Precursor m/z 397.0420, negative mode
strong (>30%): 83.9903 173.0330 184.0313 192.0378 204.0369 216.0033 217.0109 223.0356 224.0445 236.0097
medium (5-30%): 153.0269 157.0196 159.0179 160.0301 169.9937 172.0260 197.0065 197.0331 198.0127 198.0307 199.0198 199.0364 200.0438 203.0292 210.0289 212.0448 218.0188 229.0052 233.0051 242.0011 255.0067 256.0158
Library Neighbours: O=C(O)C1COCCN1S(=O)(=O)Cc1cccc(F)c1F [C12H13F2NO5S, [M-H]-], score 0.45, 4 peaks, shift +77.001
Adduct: [M-H]-
Formula: C13H14F4N4O2S2
Precursor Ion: C13H13F4N4O2S2-
Fragments: 256.0158 C10H5F3N3S-, 236.0097 C10H4F2N3S-, 218.0188 C10H5FN3S-, 216.0033 C10H3FN3S-, 173.0330 C7H4F3N2-, 153.0269 C7H3F2N2-
Smiles: S(=O)(=O)(NCCCF)c1cnc(NCc2nccs2)c(C(F)(F)F)c1
Name: N-(3-fluoropropyl)-6-{[(1,3-thiazol-2-yl)methyl]amino}-5-(trifluoromethyl)pyridine-3-sulfonamide
Instrument: Bruker timsTOF Pro 2
Collision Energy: 60 eV
Ccs: 181.6
